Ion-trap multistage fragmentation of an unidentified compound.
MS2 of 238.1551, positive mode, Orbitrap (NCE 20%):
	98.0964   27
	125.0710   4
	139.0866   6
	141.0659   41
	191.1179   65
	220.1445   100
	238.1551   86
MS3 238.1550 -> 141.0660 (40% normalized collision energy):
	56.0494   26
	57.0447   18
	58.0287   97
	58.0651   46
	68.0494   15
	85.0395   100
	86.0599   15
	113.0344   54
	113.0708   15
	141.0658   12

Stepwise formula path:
C12H20N3O2+ -(C6H11N)-> C6H9N2O2+
Adduct: [M+H]+
Formula: C12H19N3O2
Smiles: CCn1cc2c(n1)C(O)CC1(CCNCC1)O2
